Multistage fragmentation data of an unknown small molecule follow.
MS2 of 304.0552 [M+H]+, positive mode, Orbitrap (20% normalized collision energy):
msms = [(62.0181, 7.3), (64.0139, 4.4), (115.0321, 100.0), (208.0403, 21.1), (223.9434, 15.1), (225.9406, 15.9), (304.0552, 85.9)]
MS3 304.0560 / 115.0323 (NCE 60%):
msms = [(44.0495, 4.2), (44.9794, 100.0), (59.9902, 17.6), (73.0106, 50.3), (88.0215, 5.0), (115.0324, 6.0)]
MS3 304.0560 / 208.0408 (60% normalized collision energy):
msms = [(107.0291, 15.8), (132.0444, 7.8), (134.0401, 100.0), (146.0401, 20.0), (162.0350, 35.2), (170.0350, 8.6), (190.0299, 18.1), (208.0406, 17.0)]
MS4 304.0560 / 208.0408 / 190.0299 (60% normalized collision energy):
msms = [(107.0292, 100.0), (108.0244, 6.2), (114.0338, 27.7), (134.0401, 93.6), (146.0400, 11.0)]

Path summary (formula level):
C14H11FN3O2S+, minus C10H4FNO2 gives C4H7N2S+
FORMULA	C14H10FN3O2S
SMILES	C(=O)(Nc1ncc(C)s1)c1c[nH]c2c(F)cccc2c1=O
